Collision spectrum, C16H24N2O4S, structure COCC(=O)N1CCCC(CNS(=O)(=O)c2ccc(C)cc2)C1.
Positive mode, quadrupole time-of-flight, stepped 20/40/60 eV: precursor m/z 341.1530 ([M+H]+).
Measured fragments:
m/z 341.1539,"1.000";91.0546,"0.471";281.1325,"0.275";155.0167,"0.116";96.0811,"0.092";309.1275,"0.080";139.0216,"0.077";110.0966,"0.068".
